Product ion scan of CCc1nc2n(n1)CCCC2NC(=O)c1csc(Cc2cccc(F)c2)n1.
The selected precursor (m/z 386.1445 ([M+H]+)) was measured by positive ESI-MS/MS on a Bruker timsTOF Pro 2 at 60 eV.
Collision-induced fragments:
strong (>30%): 68.050 [C4H6N+] 150.103 [C8H12N3+] 152.009 220.023 [C11H7FNOS+]
medium (5-30%): 83.061 95.061 [C5H7N2+] 109.045 [C7H6F+] 165.017 192.028 [C10H7FNS+]
weak (<5%): 122.072 [C6H8N3+] 122.097 135.079 141.017 148.056 191.021 [C10H6FNS+] 238.034 [C14H8NOS+]
